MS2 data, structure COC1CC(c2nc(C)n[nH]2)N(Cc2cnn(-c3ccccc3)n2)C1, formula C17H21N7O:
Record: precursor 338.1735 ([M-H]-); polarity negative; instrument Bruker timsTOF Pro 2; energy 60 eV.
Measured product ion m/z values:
{"data": {"107.036": 100, "117.045": 68, "149.083": 63, "147.067": 56, "122.072": 46, "181.110": 24, "92.051": 23, "95.049": 19}}
Ion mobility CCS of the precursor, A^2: 190.6
